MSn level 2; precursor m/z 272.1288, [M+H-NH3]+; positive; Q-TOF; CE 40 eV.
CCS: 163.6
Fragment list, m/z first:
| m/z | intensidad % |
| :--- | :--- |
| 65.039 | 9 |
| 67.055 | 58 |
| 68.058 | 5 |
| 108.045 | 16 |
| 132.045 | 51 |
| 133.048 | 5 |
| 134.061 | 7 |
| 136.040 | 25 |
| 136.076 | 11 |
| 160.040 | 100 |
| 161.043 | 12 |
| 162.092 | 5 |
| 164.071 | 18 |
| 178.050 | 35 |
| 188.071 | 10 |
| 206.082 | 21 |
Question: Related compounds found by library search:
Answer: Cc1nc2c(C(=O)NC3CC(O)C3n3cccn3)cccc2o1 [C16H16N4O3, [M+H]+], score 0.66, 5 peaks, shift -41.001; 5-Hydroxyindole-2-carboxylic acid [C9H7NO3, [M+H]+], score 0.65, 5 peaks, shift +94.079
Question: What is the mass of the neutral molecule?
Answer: 288.1474
Question: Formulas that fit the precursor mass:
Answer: C16H20N2O3 (+2.4 ppm), C13H24ClF3O (+4.5 ppm), C12H24F3O2P (+5.1 ppm), C11H20F4N2O2 (+6.9 ppm), C13H24N2O3S (-9.3 ppm); 20 CHNOPSFCl formulas within 10 ppm
Question: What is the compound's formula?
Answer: C16H20N2O3
Question: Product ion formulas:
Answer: 160.040 C9H6NO2+; 132.045 C8H6NO+; 67.055 C5H7+
Question: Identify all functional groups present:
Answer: amide; benzene ring
Question: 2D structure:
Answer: CCOc1ccc(NC(=O)CC2C=CCC2)c(C(N)=O)c1
